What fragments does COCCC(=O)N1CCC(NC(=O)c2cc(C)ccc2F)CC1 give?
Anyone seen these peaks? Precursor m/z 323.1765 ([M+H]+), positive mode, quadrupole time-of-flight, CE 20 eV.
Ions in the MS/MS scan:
323.1768 [100] C17H24FN2O3+; 237.1402 [90] C13H18FN2O+; 291.1508 [32] C16H20FN2O2+; 137.0403 [16] C8H6FO+; 84.0810 [14] C5H10N+; 170.1179 [9] C9H16NO2+; 138.0925 [3]
